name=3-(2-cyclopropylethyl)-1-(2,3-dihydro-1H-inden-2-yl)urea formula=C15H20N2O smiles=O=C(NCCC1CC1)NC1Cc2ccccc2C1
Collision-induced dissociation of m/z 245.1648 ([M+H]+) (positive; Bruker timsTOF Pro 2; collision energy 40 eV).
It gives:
| m/e | RA [%] | label |
| :--- | :--- | :--- |
| 86.0969 | 3 | C5H12N+ |
| 91.0547 | 13 | C7H7+ |
| 115.0548 | 40 | C9H7+ |
| 117.0702 | 100 | C9H9+ |
Ion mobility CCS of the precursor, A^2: 157.8
